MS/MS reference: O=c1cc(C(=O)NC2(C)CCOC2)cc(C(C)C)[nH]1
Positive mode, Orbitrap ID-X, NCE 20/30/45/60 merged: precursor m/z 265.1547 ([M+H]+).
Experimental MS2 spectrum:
intermediate [5-30%]: 91.054, 93.070, 146.060, 164.070, 165.066, 166.074
dominant [above 30% of base peak]: 181.097, 265.155
